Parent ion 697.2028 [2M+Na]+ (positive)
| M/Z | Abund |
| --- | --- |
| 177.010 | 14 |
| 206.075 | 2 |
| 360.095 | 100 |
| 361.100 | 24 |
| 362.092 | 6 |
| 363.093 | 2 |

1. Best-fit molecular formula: C16H17F2N3OS
2. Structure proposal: C(=O)(NCc1ncc(C)s1)N(Cc1ccc(F)cc1F)C1CC1
3. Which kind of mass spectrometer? Bruker timsTOF Pro 2
4. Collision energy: 60 eV
5. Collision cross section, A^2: 249.9
